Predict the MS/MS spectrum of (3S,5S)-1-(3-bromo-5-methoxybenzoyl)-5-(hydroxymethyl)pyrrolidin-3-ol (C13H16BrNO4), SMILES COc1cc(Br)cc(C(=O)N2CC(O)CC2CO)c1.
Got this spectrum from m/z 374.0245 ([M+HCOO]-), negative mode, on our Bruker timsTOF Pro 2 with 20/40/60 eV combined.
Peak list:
strong (>30%): 228.9515 328.0203 [C13H15BrNO4-]
medium (5-30%): 78.9180 [Br-]
Collision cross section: 174.4
